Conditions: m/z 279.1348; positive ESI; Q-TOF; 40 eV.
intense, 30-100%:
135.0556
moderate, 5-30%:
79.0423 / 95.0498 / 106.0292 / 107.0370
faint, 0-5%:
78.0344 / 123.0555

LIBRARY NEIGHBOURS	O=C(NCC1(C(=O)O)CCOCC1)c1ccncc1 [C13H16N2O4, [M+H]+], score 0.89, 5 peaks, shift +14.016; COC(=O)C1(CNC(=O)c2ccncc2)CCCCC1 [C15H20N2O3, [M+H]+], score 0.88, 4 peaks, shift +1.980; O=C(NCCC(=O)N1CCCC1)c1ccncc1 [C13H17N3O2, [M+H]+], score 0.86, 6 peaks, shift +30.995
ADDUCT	[M+H]+
NEUTRAL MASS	278.1267
CANDIDATE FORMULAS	C14H24ClFS (+1.4 ppm), C14H18N2O4 (+3.1 ppm), C13H23ClO4 (-3.5 ppm), C12H15FN6O (-5.8 ppm); 20 CHNOPSFCl formulas within 10 ppm
FORMULA	C14H18N2O4
FRAGMENTS	135.0556 C7H7N2O+, 107.0370 C6H5NO+, 79.0423 C5H5N+
SMILES	O=C(NCC(C(=O)O)C1CCOCC1)c1ccncc1
